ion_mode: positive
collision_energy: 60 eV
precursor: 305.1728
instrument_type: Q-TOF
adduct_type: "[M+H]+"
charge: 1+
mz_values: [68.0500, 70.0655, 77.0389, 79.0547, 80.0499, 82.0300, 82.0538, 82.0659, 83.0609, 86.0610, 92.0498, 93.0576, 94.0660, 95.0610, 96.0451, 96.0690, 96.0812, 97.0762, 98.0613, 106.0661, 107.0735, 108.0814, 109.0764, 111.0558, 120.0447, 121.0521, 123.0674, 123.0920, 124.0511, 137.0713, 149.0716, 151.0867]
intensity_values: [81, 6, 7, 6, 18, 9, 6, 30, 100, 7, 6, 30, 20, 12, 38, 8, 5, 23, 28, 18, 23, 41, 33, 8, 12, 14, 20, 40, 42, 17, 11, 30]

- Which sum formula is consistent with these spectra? C14H20N6O2
- Give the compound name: N-[1-(3-cyclopropyl-1,2,4-oxadiazol-5-yl)-2-methylpropyl]-1,5-dimethyl-1H-1,2,3-triazole-4-carboxamide
- SMILES: Cc1c(C(=O)NC(c2nc(C3CC3)no2)C(C)C)nnn1C
